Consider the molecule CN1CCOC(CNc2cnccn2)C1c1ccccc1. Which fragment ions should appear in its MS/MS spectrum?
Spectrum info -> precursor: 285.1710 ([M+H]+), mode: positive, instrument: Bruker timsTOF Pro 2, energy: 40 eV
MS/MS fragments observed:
- > 30 %: 108.056
- 5–30 %: 79.030; 81.045; 99.068
- ≤ 5 %: 91.055; 133.090; 178.123
CCS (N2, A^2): 165.1
